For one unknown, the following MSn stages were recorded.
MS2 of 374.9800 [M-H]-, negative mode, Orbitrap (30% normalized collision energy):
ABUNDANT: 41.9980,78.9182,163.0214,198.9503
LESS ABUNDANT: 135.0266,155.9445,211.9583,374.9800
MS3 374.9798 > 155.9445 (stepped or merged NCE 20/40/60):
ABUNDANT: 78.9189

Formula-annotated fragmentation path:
C16H12BrN2O2S- -(C11H9NO2S)-> C5H3BrN-
formula: C16H13BrN2O2S
smiles: s1ccc(C(CNC(=O)c2cncc(Br)c2)c2ccco2)c1
